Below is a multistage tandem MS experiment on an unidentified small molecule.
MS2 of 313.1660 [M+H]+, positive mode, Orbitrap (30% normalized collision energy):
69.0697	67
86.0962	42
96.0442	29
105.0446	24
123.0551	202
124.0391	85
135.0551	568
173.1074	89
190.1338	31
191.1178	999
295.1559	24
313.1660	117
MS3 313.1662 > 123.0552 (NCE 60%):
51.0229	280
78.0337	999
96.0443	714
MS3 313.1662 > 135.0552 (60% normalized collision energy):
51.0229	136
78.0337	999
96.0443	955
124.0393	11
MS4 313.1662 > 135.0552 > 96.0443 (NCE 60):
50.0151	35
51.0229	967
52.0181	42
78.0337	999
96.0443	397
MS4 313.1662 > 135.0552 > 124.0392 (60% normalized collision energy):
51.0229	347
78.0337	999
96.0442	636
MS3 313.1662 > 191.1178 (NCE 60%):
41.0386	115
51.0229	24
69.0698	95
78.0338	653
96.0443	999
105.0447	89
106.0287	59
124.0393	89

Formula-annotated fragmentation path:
C17H21N4O2+ -(C11H14N2O)-> C6H7N2O+
C17H21N4O2+ -(C10H14N2O)-> C7H7N2O+ -(C2HN)-> C5H6NO+
C17H21N4O2+ -(C6H6N2O)-> C11H15N2O+
Q: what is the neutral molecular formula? C17H20N4O2. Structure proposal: c1ccnc(C(=O)NCCCCCNC(=O)c2ccccn2)c1. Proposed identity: N,N'-pentane-1,5-diyldipyridine-2-carboxamide.
